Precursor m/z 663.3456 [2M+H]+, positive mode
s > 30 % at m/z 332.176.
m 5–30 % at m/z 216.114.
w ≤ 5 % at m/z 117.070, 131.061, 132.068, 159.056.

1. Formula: C21H21N3O
2. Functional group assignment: amide; benzene ring; pyridine
3. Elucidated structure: O=C(Cc1c[nH]c2ncccc12)N(C1CC1)C1CCc2ccccc21
4. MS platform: Bruker timsTOF Pro 2
5. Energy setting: stepped 20/40/60 eV
6. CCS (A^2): 255.1
